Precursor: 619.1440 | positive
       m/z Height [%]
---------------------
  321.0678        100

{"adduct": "[2M+Na]+", "formula": "C16H14N2O2S", "precursor_ion": "C32H28N4NaO4S2+", "instrument": "Bruker timsTOF Pro 2", "collision_energy": "20/40/60 eV combined", "ccs": "225.9"}
